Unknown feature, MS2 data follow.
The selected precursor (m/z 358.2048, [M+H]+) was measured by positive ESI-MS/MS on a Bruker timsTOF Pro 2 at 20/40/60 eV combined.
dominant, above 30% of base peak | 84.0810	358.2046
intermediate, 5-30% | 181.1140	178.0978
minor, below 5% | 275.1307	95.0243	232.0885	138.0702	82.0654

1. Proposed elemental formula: C19H24FN5O
2. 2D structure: O=C(c1ccn(C2CCCNC2)n1)N1CCN(c2ccc(F)cc2)CC1
